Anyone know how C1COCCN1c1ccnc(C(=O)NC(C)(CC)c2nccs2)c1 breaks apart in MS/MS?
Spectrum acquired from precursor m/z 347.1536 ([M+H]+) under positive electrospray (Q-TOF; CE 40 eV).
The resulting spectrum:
HIGH, over 30%: 140.053 [C7H10NS+] / 163.087 [C9H11N2O+] | MID, 5 to 30%: 98.006 / 125.030 [C6H7NS+] / 142.049 / 208.108 [C10H14N3O2+] | LOW, up to 5%: 112.022 [C5H6NS+] / 191.082 [C10H11N2O2+] / 262.155 [C14H20N3O2+]
Ion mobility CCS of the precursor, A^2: 184.2
